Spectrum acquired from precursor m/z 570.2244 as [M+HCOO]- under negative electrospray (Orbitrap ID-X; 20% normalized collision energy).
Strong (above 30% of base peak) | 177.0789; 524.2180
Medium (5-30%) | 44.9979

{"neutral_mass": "525.2264", "precursor_ion": "C32H32N3O7-", "fragments": "524.2180 C31H30N3O5-, 177.0789 C10H11NO2-", "neutral_losses": "CH2O2 (formic acid from the adduct) to 524.2180", "formula": "C31H31N3O5", "rdbe": "18", "class": "Organoheterocyclic compounds > Diazanaphthalenes > Benzodiazines", "groups": "amide; lactam; methoxy; aniline nitrogen; benzene ring; furan", "smiles": "COc1ccc(C2Nc3ccccc3C(=O)N2Cc2ccco2)cc1COc1c(C)cc(NC(C)=O)cc1C"}
